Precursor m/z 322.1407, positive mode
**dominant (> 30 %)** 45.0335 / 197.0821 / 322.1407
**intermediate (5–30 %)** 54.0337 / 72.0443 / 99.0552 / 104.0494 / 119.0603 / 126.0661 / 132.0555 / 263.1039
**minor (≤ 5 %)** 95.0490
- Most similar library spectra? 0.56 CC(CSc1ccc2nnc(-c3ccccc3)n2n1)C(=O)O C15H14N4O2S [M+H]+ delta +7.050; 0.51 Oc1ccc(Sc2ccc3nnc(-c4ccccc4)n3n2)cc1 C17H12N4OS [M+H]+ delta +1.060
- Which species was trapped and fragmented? [M+H]+
- What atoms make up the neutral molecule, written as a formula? C16H15N7O
- Parent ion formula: C16H16N7O+
- Major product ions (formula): 197.0821 C11H9N4+, 126.0661 C5H8N3O+, 45.0335 C2H5O+
- Resolved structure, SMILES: OCCn1cc(Nc2ccc3nnc(-c4ccccc4)n3n2)cn1
- Instrument: Orbitrap ID-X, MSn scans merged into one pseudo-MS2
- Energy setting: NCE 20/40/45/60 merged
